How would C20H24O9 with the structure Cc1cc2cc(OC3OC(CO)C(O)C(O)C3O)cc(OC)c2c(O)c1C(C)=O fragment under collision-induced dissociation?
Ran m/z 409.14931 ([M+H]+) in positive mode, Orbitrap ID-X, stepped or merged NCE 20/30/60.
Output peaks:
#mz	I(rel)	annotation
43.01782	2	C2H3O+
169.06479	2	C12H9O+
186.06748	4	C12H10O2+
190.06239	5
197.05961	2	C13H9O2+
198.06745	4	C13H10O2+
201.09095	24	C13H13O2+
205.08596	8	C12H13O3+
214.06248	15	C13H10O3+
229.08598	47	C14H13O3+
247.09642	100	C14H15O4+
409.14850	6	C20H25O9+
